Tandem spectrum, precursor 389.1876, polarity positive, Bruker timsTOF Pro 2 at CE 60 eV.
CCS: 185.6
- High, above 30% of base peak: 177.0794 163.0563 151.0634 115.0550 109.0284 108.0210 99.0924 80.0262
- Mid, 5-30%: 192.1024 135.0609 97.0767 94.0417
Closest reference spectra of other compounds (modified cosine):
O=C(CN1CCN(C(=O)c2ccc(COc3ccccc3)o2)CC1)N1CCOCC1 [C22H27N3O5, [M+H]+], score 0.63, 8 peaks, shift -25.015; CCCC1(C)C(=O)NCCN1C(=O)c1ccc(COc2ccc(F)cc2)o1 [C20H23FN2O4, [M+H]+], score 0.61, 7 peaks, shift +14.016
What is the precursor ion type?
[M+H]+
Give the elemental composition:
C21H25FN2O4
Best-matching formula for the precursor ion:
C21H26FN2O4+
Major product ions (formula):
108.0210 C6H4O2+, 99.0924 C5H11N2+, 80.0262 C5H4O+
How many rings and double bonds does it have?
10
Which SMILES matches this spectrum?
O=C(c1ccc(COc2ccc(F)cc2)o1)N1CCN(CC2CCOC2)CC1
Proposed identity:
1-{5-[(4-fluorophenoxy)methyl]furan-2-carbonyl}-4-[(oxolan-3-yl)methyl]piperazine
